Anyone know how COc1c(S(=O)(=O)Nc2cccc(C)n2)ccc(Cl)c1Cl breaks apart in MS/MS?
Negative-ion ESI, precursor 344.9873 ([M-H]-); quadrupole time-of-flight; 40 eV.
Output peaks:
>30% | 174.9596 / 230.0264 / 266.0021
5-30% | 91.0304 [C5H3N2-] / 107.0618 [C6H7N2-] / 165.0461 / 175.9416 / 179.0130 / 179.0162 / 193.0392 / 250.9793 / 264.9938
